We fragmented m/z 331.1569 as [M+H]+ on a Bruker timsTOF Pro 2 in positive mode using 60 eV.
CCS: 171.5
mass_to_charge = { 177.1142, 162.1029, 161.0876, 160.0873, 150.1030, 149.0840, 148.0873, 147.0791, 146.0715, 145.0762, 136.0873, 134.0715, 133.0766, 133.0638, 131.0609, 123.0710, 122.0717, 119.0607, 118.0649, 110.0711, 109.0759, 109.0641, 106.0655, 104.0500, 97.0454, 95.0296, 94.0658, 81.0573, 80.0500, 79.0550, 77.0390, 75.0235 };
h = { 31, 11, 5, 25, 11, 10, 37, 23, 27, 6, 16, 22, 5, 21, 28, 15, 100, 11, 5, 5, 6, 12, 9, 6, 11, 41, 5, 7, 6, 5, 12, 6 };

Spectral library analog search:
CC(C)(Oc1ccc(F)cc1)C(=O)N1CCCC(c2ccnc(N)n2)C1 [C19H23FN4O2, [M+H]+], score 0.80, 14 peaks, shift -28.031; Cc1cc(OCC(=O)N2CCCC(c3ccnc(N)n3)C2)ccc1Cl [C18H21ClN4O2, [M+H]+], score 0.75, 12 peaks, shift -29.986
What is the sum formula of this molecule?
C17H19FN4O2
Formula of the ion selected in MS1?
C17H20FN4O2+
Annotate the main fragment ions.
148.0873 C8H10N3+, 122.0717 C6H8N3+, 95.0296 C6H4F+
Any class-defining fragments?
77.0390 = phenyl
rdbe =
10
Proposed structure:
Nc1nccc(C2CCCN(C(=O)COc3ccc(F)cc3)C2)n1
